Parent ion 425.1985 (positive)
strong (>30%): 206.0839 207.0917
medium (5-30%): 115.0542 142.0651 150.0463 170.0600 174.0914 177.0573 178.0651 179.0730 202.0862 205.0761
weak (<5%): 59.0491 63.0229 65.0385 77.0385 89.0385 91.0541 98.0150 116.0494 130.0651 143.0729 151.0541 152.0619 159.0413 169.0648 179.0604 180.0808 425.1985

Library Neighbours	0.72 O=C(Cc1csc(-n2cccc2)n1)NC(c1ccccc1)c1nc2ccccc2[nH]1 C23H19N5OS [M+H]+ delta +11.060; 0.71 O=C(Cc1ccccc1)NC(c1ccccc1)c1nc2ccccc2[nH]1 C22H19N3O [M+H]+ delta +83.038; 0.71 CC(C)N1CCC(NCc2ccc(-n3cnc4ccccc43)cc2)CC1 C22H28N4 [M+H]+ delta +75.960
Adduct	[M+H]+
Formula	C26H24N4O2
Precursor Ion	C26H25N4O2+
Fragments	207.0917 C14H11N2+, 206.0839 C14H10N2+, 205.0761 C14H9N2+, 170.0600 C11H8NO+, 115.0542 C9H7+
Smiles	COCCn1c(C(=O)NC(c2ccccc2)c2nc3ccccc3[nH]2)cc2ccccc21
Instrument	Orbitrap ID-X, MSn scans merged into one pseudo-MS2
Collision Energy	merged NCE 20/30/40/60
